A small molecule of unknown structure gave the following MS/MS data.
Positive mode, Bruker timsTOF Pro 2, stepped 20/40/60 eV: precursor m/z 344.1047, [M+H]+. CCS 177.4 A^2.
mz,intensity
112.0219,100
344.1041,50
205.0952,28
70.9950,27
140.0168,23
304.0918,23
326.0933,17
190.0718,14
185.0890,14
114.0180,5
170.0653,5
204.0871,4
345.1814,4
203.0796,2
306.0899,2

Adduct [M+H]+ -> M = 344.1047 - 1.0073 = 343.0974 Da
79 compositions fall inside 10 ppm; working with C15H16F3N3OS (+2.3 ppm; RDBE 8).
Breaking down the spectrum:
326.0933 C15H15F3N3S+, loss of water (H2O)
304.0918 C15H15FN3OS+, loss of F2H2
205.0952 C9H12F3N2+, loss of C6H5NOS
140.0168 C6H6NOS+, loss of C9H11F3N2
112.0219 C5H6NS+, loss of C10H11F3N2O
Explained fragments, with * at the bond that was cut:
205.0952 *Nc1ccc(N(C)C)cc1C(F)(F)F
140.0168 *C(=O)Cc1csc(C)n1
112.0219 *Cc1csc(C)n1
Match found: C15H16F3N3OS / Cc1nc(CC(=O)Nc2ccc(N(C)C)cc2C(F)(F)F)cs1
